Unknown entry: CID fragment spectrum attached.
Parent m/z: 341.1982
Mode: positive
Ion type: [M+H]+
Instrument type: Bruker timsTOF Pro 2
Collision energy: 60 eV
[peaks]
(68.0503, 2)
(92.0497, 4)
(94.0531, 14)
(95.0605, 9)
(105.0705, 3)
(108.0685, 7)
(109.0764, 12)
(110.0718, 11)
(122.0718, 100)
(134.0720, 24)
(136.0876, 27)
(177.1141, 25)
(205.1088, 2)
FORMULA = C19H24N4O2
GROUPS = amide, benzene ring, piperazine, pyrimidine
SMILES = Cc1cc(C)cc(OCC(=O)N2CCN(c3cc(C)ncn3)CC2)c1
